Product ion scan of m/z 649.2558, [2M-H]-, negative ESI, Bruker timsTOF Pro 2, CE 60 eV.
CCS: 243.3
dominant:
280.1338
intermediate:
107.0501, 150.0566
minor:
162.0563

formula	C19H19NO4
precursor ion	C38H37N2O8-
smiles	O=C(Cc1ccc(O)cc1)N1CCC(C(=O)O)(c2ccccc2)C1
